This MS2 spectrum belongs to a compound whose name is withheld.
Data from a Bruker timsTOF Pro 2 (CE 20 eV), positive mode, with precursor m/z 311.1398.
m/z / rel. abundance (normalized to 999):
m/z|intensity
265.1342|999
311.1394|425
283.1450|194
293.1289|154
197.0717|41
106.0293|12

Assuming [M+H]+, what neutral mass results? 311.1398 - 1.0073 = 310.1325 Da.
The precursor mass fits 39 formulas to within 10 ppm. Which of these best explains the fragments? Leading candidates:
C11H24ClN4O2P -0.1 ppm, 99%
C18H18N2O3 +2.5 ppm, 100%
C8H16F2N8O3 +3.8 ppm, 99%
C10H22N4O5S +4.6 ppm, 99%
Coverage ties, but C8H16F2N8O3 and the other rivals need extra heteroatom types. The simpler C18H18N2O3 is right (+2.5 ppm; RDBE 11).
Fragment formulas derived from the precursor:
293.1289 C18H17N2O2+, loss of water (H2O)
283.1450 C17H19N2O2+, loss of carbon monoxide (CO)
265.1342 C17H17N2O+, loss of formic acid (or H2O + CO) (CH2O2)
197.0717 C12H9N2O+, loss of C6H10O2
Annotated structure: 4-[(cyclobutylmethyl)(phenyl)carbamoyl]pyridine-2-carboxylic acid (C18H18N2O3), O=C(O)c1cc(C(=O)N(CC2CCC2)c2ccccc2)ccn1
